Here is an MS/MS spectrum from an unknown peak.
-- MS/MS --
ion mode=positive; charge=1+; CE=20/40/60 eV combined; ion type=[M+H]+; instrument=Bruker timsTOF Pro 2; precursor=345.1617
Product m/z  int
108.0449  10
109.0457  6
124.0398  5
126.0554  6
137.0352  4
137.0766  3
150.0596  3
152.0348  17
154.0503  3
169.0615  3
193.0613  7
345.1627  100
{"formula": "C19H21FN2O3", "smiles": "COc1cc(=O)[nH]cc1C(=O)NC1(C(C)(C)c2ccc(F)cc2)CC1", "name": "N-{1-[2-(4-fluorophenyl)propan-2-yl]cyclopropyl}-4-methoxy-6-oxo-1,6-dihydropyridine-3-carboxamide"}
